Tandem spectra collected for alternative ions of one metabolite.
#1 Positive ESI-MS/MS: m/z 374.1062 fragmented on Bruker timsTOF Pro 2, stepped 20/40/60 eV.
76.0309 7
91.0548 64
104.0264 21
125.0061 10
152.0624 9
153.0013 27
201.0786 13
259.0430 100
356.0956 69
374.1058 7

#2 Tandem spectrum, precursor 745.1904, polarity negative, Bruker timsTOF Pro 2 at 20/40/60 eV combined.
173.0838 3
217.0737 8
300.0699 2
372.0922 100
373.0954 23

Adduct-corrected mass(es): 373.0989 from 374.1062 as [M+H]+; 373.0988 from 745.1904 as [2M-H]-.
Question: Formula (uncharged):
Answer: C19H19NO5S
Question: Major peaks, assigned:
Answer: from the [2M-H]- precursor, 372.0922 C19H18NO5S-
Question: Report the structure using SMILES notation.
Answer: O=C(NC1CC(C(=O)O)C1)c1cccc(S(=O)(=O)Cc2ccccc2)c1
Question: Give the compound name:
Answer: (1s,3s)-3-(3-phenylmethanesulfonylbenzamido)cyclobutane-1-carboxylic acid
